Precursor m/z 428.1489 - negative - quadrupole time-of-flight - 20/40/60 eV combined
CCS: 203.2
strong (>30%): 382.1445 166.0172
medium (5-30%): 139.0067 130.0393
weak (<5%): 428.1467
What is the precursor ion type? [M+HCOO]-. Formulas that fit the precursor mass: C20H22ClN5O (-1.5 ppm), C17H28ClF2NO2S (+2.5 ppm), C14H26FN3O6S (-5.1 ppm), C14H23F6NO4 (-6.3 ppm); 94 CHNOPSFCl formulas within 10 ppm. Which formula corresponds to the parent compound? C20H22ClN5O. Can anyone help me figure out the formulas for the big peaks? 382.1445 C20H21ClN5O-; 166.0172 C7H5ClN3-; 130.0393 C7H4N3-. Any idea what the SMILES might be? Cc1ccc(CC2CN(C(=O)NCCc3cnc4c(Cl)cnn4c3)C2)cc1.
